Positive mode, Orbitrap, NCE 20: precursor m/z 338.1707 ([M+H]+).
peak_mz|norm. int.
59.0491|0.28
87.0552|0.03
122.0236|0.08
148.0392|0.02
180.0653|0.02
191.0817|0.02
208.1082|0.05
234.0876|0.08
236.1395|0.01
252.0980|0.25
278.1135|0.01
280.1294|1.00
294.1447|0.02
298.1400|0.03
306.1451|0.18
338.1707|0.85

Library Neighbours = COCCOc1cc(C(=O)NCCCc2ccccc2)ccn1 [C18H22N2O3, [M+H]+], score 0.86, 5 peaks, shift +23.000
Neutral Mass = 337.1638
Formula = C16H23N3O5
Smiles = CCOC(=O)N1CCN(C(=O)c2ccnc(OCCOC)c2)CC1
